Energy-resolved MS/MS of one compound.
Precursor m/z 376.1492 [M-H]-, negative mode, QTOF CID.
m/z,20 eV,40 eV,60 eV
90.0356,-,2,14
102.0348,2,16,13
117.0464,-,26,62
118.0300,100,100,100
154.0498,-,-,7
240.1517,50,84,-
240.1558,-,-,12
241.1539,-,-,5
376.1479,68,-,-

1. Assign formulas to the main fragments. 118.0300 C7H4NO-; 102.0348 C7H4N-; 90.0356 C6H4N-
2. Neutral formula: C22H23N3OS
3. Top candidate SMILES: N#Cc1ccccc1Sc1ccccc1C(=O)NC1CCN2CCCCC12
